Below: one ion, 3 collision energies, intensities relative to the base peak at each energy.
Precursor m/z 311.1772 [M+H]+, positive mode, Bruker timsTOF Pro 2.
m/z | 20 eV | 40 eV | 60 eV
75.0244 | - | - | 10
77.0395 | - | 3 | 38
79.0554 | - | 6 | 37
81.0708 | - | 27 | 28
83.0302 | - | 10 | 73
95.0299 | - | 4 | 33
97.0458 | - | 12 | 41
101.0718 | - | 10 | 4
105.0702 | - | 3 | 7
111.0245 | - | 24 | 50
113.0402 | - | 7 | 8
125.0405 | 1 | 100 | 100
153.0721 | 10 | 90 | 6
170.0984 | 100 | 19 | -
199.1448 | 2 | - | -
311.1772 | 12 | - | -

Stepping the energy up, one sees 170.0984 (C9H13FNO+) lose its lead to 125.0405 (C7H6FO+).
Determine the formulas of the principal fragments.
170.0984 C9H13FNO+, 153.0721 C9H10FO+, 125.0405 C7H6FO+, 111.0245 C6H4FO+, 97.0458 C6H6F+, 95.0299 C6H4F+, 83.0302 C5H4F+, 81.0708 C6H9+
Which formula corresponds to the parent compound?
C16H23FN2O3
Structure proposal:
CC(COc1ccccc1F)NC(=O)NC1CCC(O)CC1
